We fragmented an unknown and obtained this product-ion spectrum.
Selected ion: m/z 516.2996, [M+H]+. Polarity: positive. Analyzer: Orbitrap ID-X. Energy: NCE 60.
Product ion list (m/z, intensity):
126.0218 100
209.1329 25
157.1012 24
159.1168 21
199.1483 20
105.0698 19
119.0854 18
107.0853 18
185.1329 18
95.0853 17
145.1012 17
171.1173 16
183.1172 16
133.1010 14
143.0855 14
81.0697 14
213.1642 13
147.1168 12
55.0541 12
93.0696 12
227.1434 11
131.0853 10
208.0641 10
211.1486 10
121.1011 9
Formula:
C26H45NO7S
Which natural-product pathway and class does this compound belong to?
Terpenoids / Steroids / Cholane steroids
Give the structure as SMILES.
CC(CCC(=O)NCCS(=O)(=O)O)C1CCC2C3C(O)CC4CC(O)CCC4(C)C3CC(O)C12C
